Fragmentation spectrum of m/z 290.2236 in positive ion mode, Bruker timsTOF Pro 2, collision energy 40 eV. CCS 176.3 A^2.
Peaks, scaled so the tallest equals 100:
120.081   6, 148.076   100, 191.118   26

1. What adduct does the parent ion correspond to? [M+H]+
2. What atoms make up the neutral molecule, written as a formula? C17H27N3O
3. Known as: 4-(dimethylamino)-N-[2-(4-methylpiperidin-1-yl)ethyl]benzamide
4. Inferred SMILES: CC1CCN(CCNC(=O)c2ccc(N(C)C)cc2)CC1
